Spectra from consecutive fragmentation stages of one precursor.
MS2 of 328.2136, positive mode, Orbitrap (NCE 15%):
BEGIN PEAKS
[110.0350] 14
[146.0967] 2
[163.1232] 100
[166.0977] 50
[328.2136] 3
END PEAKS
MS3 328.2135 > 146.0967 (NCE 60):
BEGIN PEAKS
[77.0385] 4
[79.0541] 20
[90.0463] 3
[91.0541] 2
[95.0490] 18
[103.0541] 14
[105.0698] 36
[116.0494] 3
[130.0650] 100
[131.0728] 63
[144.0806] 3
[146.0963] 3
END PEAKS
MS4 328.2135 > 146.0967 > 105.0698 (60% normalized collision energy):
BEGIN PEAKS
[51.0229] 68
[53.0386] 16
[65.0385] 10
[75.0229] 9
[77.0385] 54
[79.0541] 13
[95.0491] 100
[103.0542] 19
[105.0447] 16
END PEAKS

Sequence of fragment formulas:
C18H26N5O+ -(C8H14N4O)-> C10H12N+ -(C2H3N)-> C8H9+
ADDUCT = [M+H]+
FORMULA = C18H25N5O
SMILES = CN1CCN(C(=O)Nc2cnn(C(C)(C)C)c2)Cc2ccccc21
